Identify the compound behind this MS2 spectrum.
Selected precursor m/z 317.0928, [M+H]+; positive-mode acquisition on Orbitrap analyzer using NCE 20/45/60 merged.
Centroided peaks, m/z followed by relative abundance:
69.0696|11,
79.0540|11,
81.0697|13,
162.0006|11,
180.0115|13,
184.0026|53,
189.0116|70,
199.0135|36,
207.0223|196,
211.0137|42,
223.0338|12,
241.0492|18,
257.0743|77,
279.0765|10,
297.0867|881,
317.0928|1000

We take [M+H]+, so the intact neutral weighs 317.0928 - 1.0073 = 316.0855 Da.
Exam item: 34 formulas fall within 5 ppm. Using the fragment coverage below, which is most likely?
C14H15F3N2OS -0.6 ppm, 80%
C8H17FN4O6S +0.8 ppm, 74%
C12H17F4O3P +1.2 ppm, 74%
Peak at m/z 184.0026: consistent with C8H4F2NS+ from C14H15F3N2OS, impossible for C12H17F4O3P.
Fragment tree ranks C14H15F3N2OS first (-0.6 ppm, RDBE 7).
Identify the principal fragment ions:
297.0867 C14H15F2N2OS+, loss of hydrogen fluoride (FH)
257.0743 C14H13N2OS+, loss of F3H3
211.0137 C9H5F2N2S+, loss of C5H11FO
199.0135 C8H5F2N2S+, loss of C6H11FO
184.0026 C8H4F2NS+, loss of C6H12FNO
What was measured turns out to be c1(N2CCC(CO)CC2)nc2c(C(F)(F)F)cccc2s1, i.e. C14H15F3N2OS.
